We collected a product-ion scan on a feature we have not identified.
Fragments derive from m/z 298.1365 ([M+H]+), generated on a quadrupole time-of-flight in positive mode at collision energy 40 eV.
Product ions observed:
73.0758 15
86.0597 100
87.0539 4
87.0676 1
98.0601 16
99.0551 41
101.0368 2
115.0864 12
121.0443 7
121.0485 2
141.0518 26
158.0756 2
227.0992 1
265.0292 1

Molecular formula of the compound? C14H17F2N3O2
Annotation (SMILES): O=C1CCN(C(=O)NCCc2cc(F)ccc2F)CCN1
